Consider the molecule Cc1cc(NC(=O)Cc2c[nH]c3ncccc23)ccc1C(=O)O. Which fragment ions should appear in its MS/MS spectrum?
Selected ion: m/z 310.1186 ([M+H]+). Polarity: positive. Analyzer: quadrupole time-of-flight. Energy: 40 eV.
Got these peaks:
93.0572 21 C6H7N+
104.0497 36 C7H6N+
106.0654 80 C7H8N+
108.0812 26 C7H10N+
131.0608 999 C8H7N2+
134.0605 418 C8H8NO+
135.0447 20 C8H7O2+
159.0559 88 C9H7N2O+
160.0395 126 C9H6NO2+
292.1087 31 C17H14N3O2+
310.1194 22 C17H16N3O3+
CCS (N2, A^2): 185.3
